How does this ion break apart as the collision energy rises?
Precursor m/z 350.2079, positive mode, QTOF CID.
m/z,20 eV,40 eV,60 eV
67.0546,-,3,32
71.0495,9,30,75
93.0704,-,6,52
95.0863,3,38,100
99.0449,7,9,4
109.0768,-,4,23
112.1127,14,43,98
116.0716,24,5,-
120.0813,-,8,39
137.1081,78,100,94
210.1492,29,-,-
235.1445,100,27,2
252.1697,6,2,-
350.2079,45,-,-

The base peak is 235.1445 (C13H19N2O2+) when the collision energy is low and 95.0863 (C7H11+) when it is high.
- How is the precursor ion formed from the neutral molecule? [M+H]+
- Interpreted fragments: 235.1445 C13H19N2O2+, 210.1492 C12H20NO2+, 137.1081 C8H13N2+, 120.0813 C8H10N+, 116.0716 C5H10NO2+, 112.1127 C7H14N+, 109.0768 C6H9N2+, 95.0863 C7H11+
- Determine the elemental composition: C18H27N3O4
- Canonical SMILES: O=C(NC1(c2noc(C3CCOC3)n2)CCCCCC1)C1CCCO1
- So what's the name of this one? (2S)-N-{1-[5-(oxolan-3-yl)-1,2,4-oxadiazol-3-yl]cycloheptyl}oxolane-2-carboxamide
